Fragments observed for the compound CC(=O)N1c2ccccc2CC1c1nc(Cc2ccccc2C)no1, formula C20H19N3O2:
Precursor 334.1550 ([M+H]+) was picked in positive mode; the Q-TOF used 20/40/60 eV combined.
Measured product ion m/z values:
strong (>30%): 118.0660 [C8H8N+]
medium (5-30%): 105.0711 [C8H9+] 160.0764 [C10H10NO+] 91.0553 [C7H7+] 147.0927 [C9H11N2+]
weak (<5%): 334.1560 [C20H20N3O2+] 117.0583 [C8H7N+]
